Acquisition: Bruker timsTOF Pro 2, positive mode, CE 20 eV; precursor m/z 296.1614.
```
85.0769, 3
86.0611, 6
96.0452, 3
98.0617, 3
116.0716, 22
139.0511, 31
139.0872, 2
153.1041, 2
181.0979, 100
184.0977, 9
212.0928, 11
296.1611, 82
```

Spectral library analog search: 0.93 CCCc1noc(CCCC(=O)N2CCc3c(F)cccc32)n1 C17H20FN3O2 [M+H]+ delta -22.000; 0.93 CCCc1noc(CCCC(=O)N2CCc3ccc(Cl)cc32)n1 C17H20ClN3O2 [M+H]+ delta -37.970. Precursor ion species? [M+H]+. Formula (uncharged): C14H21N3O4. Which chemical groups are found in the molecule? carboxylic acid; amide; pyrrolidine. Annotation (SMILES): CCCc1noc(CCCC(=O)N2CCC(C(=O)O)C2)n1.
